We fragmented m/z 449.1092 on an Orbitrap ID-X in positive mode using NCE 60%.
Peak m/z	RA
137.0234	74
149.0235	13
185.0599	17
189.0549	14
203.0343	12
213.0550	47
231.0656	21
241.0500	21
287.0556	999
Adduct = [M]+
Formula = C21H21O11+
Fragments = 287.0556 C15H11O6+
Class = Flavonoid glycosides
Np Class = Shikimates and Phenylpropanoids > Flavonoids
Smiles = OCC1OC(Oc2cc3c(O)cc(O)cc3[o+]c2-c2ccc(O)c(O)c2)C(O)C(O)C1O
Reported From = Vitis vinifera, Vaccinium myrtillus, Allium cepa, Punica granatum and others
